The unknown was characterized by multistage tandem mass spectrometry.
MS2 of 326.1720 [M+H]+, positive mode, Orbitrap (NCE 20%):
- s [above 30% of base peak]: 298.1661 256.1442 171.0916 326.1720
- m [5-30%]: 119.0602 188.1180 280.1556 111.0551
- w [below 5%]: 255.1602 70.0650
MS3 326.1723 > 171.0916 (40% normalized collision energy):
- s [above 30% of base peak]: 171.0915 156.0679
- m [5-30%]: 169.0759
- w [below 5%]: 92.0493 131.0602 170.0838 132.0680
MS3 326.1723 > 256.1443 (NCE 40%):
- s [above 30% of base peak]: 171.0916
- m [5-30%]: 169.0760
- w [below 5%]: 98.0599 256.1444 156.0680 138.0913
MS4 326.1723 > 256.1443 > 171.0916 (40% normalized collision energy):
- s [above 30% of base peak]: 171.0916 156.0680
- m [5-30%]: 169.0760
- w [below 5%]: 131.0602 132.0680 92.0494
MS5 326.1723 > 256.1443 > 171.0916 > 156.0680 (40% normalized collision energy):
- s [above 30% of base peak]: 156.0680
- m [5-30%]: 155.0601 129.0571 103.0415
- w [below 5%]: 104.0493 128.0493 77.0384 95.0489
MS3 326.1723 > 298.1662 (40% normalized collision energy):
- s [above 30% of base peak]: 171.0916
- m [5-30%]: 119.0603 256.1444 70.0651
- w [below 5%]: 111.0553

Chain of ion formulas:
C16H20N7O+ -(C5H9N5O)-> C11H11N2+
C16H20N7O+ -(CH2N4)-> C15H18N3O+ -(C4H7NO)-> C11H11N2+ -(CH3)-> C10H8N2+
C16H20N7O+ -(N2)-> C16H20N5O+
Formula	C16H19N7O
Smiles	O=C(CCCn1cnnn1)N1CCCC1c1nc2ccccc2[nH]1
